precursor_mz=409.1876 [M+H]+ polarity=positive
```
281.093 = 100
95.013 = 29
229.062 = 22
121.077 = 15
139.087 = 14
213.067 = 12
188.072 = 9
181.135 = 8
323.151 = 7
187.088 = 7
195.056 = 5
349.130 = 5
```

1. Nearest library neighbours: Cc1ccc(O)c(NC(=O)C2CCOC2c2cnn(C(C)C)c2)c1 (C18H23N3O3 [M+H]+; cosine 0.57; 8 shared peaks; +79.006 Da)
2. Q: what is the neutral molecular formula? C22H24N4O4
3. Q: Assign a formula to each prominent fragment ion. 281.093 C16H13N2O3+; 229.062 C12H9N2O3+; 213.067 C12H9N2O2+; 188.072 C11H10NO2+; 181.135 C10H17N2O+; 139.087 C7H11N2O+; 121.077 C7H9N2+; 95.013 C5H3O2+
4. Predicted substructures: amide; benzene ring; furan; pyrazole
5. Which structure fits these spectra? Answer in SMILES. CC(C)n1cc(C2OCCC2C(=O)Nc2cccc(NC(=O)c3ccoc3)c2)cn1
6. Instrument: Bruker timsTOF Pro 2
7. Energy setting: 40 eV
8. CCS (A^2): 195.0
